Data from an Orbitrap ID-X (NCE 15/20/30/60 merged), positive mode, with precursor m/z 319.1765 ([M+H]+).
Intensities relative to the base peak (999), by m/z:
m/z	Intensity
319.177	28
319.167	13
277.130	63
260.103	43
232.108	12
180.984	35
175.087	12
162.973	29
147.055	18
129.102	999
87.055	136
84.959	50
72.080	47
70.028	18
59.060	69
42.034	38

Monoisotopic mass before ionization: 318.1692. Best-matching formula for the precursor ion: C16H23N4O3+. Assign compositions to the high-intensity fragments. 277.130 C13H17N4O3+, 129.102 C6H13N2O+, 87.055 C3H7N2O+, 72.080 C4H10N+, 59.060 C2H7N2+. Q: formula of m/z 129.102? C6H13N2O+. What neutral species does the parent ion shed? C3H6 (propene) to 277.130. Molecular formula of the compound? C16H22N4O3. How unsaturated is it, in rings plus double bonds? 8. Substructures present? amide, tertiary amine, benzene ring. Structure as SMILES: CCOc1ccc(-c2noc(CN(CC(N)=O)C(C)C)n2)cc1.
